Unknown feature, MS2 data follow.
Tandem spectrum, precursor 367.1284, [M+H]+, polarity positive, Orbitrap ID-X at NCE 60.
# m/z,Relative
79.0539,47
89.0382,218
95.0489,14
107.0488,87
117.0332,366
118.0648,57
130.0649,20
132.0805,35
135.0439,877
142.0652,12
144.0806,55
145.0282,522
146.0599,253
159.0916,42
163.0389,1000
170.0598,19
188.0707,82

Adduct [M+H]+ -> M = 367.1284 - 1.0073 = 366.1211 Da
Formula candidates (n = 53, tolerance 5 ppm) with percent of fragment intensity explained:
C15H19ClN6O3 +1.1 ppm, 100%
C20H18N2O5 -1.2 ppm, 100%
C14H19N6O4P +1.6 ppm, 100%
C13H15FN8O4 +3.0 ppm, 100%
C13H18N8O3S -3.1 ppm, 100%
Coverage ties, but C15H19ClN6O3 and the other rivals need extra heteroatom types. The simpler C20H18N2O5 is right (-1.2 ppm; RDBE 13).
Assign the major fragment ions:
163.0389 C9H7O3+, loss of C11H12N2O2; caffeoyl acylium
146.0599 C9H8NO+, loss of C11H11NO4
145.0282 C9H5O2+, loss of C11H14N2O3
135.0439 C8H7O2+, loss of C12H12N2O3
117.0332 C8H5O+, loss of C12H14N2O4
Suggested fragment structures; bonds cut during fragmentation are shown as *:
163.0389 *C(=O)C=Cc1ccc(O)c(O)c1
135.0439 *C=Cc1ccc(O)c(O)c1
Result: N-Caffeoyltryptophan | C20H18N2O5 | O=C(C=Cc1ccc(O)c(O)c1)NC(Cc1c[nH]c2ccccc12)C(=O)O
